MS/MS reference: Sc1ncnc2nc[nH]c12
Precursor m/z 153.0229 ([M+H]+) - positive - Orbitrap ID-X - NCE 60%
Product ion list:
126.0124:16 119.0355:100[C5H3N4+] 99.0013:13 92.0245:67 77.0135:4 71.9903:10 67.0291:30 65.0135:16 55.0291:4 48.0029:4 46.9951:5 44.9794:10 40.0183:3
